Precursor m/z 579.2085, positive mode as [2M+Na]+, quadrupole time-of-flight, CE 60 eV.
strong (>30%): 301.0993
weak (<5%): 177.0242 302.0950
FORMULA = C14H18N2O2S
